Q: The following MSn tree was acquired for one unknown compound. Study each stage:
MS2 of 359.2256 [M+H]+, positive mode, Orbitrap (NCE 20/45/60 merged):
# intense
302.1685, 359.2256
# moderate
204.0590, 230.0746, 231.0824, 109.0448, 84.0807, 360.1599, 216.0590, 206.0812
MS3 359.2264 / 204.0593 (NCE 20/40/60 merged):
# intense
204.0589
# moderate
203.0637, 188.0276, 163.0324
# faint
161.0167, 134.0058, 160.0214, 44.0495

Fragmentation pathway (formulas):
C20H31N4S+, minus C10H21N gives C10H10N3S+
Question: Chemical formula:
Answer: C20H30N4S
Question: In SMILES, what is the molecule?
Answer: CCC(C)(C)C1CCc2sc3ncnc(N4CCN(C)CC4)c3c2C1
